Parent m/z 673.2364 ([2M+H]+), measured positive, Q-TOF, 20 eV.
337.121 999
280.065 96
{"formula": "C16H20N2O4S", "fragments": "337.121 C16H21N2O4S+, 280.065 C13H14NO4S+", "smiles": "CN(C(=O)c1ccc(C(=O)NC2CC2)cc1)C1CCS(=O)(=O)C1", "name": "N4-cyclopropyl-N1-(1,1-dioxo-1lambda6-thiolan-3-yl)-N1-methylbenzene-1,4-dicarboxamide"}
